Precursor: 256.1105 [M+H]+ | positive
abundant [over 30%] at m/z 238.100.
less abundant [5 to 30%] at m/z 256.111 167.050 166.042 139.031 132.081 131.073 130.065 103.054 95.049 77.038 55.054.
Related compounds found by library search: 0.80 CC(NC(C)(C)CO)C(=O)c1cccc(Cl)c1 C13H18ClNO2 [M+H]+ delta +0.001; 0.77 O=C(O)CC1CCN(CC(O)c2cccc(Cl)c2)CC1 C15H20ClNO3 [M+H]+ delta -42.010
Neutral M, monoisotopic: 255.1026
Which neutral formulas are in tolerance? C6H18ClN7S (-0.3 ppm), C8H15F2N3O4 (+0.6 ppm), C13H18ClNO2 (+2.4 ppm), C12H18NO3P (+3.1 ppm), C9H11F2N7 (-4.6 ppm); 8 CHNOPSFCl formulas within 5 ppm
What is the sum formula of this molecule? C13H18ClNO2
Parent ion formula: C13H19ClNO2+
Chemotaxonomic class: Organoheterocyclic compounds > Oxazinanes
Functional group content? alcohol, secondary amine, benzene ring, morpholine, aryl chloride
Identify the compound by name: Radafaxine
Resolved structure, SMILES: CC1NC(C)(C)COC1(O)c1cccc(Cl)c1
MS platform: Orbitrap ID-X, MSn scans merged into one pseudo-MS2
Energy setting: stepped or merged NCE 15/20/40/60
